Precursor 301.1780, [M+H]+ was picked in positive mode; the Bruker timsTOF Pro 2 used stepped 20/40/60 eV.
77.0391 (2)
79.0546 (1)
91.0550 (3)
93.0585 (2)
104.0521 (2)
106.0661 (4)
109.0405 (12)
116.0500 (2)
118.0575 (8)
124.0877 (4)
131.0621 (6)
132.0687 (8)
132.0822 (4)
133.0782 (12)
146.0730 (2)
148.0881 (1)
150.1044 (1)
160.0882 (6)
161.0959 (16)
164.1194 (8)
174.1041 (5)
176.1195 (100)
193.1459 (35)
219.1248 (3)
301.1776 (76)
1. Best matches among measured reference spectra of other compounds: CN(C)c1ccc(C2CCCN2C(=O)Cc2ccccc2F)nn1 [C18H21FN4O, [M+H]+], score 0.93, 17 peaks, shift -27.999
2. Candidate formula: C15H20N6O
3. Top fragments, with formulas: 193.1459 C10H17N4+; 176.1195 C10H14N3+; 133.0782 C8H9N2+; 132.0687 C8H8N2+; 109.0405 C5H5N2O+
4. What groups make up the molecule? amide, pyrrolidine, pyrazole
5. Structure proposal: Cc1[nH]ncc1C(=O)N1CCCC1c1ccc(N(C)C)nn1
